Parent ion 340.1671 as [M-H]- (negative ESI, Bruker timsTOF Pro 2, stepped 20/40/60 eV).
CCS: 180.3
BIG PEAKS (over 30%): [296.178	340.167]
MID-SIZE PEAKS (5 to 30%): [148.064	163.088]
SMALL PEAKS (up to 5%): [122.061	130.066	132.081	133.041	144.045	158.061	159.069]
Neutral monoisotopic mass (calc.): 341.1739
Best-matching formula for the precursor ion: C19H22N3O3-
Assign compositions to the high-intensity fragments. 296.178 C18H22N3O-, 163.088 C9H11N2O-, 148.064 C8H8N2O-, 130.066 C9H8N-
State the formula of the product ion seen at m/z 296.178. C18H22N3O-
Can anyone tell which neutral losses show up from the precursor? CO2 (carbon dioxide) to 296.178
Predicted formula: C19H23N3O3
What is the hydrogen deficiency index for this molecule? 10
Structural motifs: carboxylic acid; amide; benzene ring; pyrazole
In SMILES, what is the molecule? Cc1nn(C)c(C)c1C(C)C(=O)N1CCc2c(cccc2C(=O)O)C1
